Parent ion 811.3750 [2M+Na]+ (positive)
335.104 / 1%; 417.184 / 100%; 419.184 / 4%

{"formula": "C20H30N2O4S", "precursor_ion": "C40H60N4NaO8S2+", "rdbe": "7", "instrument": "Bruker timsTOF Pro 2", "collision_energy": "60 eV", "ccs": "279.6"}
